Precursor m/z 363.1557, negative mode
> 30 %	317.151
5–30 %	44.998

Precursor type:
[M+HCOO]-
Elemental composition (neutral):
C17H22N2O4
Exercise: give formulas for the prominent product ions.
317.151 C17H21N2O4-
Annotated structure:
O=C(NC1(CO)CCOCC1)c1cccc(N2CCCC2=O)c1
Which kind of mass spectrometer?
Orbitrap ID-X
Collision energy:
NCE 20
